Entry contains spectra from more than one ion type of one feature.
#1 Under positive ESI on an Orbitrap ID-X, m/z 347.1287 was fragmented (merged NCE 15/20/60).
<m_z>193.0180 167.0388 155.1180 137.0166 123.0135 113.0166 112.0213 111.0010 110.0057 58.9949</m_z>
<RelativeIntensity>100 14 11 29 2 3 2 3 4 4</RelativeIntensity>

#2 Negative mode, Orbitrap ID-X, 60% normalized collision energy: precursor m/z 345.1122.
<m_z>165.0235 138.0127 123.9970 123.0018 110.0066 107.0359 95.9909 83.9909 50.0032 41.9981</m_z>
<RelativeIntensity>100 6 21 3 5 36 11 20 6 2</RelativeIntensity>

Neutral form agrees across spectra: 346.1214 from 347.1287 as [M+H]+, 346.1195 from 345.1122 as [M-H]-.
{"formula": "C15H18N6O2S", "fragments": "from the [M+H]+ precursor, 193.0180 C7H5N4OS+; 167.0388 C6H7N4S+; 155.1180 C8H15N2O+", "smiles": "O=C1CCC(NC(=O)Nc2cn[nH]c2-c2nccs2)C2(CCC2)N1"}
